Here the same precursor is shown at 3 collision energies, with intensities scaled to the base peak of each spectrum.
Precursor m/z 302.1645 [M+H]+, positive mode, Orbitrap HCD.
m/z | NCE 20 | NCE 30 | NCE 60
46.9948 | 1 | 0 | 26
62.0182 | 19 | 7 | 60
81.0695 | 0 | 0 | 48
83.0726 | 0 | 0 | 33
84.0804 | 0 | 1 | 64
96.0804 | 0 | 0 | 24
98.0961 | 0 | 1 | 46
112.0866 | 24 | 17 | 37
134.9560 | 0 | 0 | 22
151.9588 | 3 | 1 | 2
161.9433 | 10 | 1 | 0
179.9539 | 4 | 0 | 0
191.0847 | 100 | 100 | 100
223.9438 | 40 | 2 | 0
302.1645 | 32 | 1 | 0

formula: C12H23N5O2S
smiles: CCn1c(C)nnc1CN1CCCCC1CS(N)(=O)=O
